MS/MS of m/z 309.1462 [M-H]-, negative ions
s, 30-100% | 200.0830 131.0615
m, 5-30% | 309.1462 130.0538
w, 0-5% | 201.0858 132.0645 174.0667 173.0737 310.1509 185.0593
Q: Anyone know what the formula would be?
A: C16H18N6O
Q: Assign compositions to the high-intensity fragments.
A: 200.0830 C11H10N3O-; 131.0615 C8H7N2-; 130.0538 C8H6N2-
Q: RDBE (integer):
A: 11
Q: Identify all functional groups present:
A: amide; benzene ring; pyrazole
Q: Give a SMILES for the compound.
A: CCc1nnc2n1CCN(C(=O)c1cc(C)cc3c[nH]nc13)C2
Q: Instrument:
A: Bruker timsTOF Pro 2
Q: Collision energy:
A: 20/40/60 eV combined
Q: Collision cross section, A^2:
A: 187.2
